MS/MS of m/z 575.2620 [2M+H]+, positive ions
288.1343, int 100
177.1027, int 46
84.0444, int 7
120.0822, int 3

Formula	C15H17N3O3
Fragments	288.1343 C15H18N3O3+, 177.1027 C10H13N2O+, 84.0444 C4H6NO+
Rdbe	9
Smiles	CN1CCc2ccc(NC(=O)C3CCC(=O)N3)cc2C1=O
Instrument	Bruker timsTOF Pro 2
Collision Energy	stepped 20/40/60 eV
Ccs	224.8
